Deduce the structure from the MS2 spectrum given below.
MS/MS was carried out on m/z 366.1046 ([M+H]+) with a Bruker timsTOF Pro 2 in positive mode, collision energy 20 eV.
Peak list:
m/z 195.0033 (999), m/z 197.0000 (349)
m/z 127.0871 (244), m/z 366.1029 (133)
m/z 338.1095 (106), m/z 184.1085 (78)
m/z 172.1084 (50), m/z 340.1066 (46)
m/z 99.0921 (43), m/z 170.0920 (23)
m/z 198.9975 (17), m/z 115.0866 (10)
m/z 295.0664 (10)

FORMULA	C17H20ClN3O2S
SMILES	Cc1c(CNC(=O)CN2CCN(C)C(=O)C2)sc2ccc(Cl)cc12
